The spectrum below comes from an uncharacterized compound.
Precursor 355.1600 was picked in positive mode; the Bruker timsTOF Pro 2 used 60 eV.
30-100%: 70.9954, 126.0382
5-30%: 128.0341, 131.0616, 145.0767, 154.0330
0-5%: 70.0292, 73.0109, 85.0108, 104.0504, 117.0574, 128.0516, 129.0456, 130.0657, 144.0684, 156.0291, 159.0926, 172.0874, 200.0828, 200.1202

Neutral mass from [M+H]+: 355.1600 - 1.0073 = 354.1527 Da.
Taking C19H22N4OS from the 68 candidates at 10 ppm (+3.6 ppm error, RDBE 11).
Which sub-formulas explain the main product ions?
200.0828 C11H10N3O+, loss of C8H13NS
154.0330 C7H8NOS+, loss of C12H15N3
145.0767 C9H9N2+, loss of C10H14N2OS
131.0616 C8H7N2+, loss of C11H16N2OS
128.0516 C6H10NS+, loss of C13H13N3O
126.0382 C6H8NS+, loss of C13H15N3O
104.0504 C7H6N+, loss of C12H17N3OS
Fragments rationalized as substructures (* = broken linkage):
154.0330 *C(=O)c1sc(CC)nc1C
128.0516 *c1sc(CC)nc1C
126.0382 *c1sc(CC)nc1C
104.0504 *c1ccccc1C#N
Output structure C(=O)(c1sc(CC)nc1C)N1CCCN(c2ccccc2C#N)CC1, formula C19H22N4OS.
